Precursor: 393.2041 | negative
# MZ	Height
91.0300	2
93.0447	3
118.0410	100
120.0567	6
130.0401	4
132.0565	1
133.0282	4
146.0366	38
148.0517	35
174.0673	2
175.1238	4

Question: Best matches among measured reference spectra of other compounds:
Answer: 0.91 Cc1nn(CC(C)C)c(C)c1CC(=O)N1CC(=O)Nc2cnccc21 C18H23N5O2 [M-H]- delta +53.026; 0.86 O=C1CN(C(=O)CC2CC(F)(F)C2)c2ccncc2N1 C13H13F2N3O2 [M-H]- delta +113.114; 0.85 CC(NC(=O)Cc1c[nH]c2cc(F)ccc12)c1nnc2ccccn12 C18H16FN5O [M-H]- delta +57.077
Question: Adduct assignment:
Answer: [M-H]-
Question: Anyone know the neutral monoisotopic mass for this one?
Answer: 394.2117
Question: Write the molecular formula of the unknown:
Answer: C21H26N6O2
Question: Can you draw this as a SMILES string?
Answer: CC1CCN(c2ccc(C(=O)Nc3cccnc3N3CCNC(=O)C3)cn2)CC1
Question: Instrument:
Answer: Bruker timsTOF Pro 2
Question: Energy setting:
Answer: 60 eV
Question: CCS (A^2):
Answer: 208.5
